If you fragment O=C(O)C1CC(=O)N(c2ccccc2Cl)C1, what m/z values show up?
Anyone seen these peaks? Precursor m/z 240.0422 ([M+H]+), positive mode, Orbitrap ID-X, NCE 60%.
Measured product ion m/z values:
(77.0381 9)
(95.0486 19)
(104.0490 5)
(105.0568 6)
(112.0069 2)
(130.0647 5)
(138.0100 5)
(140.0256 100)
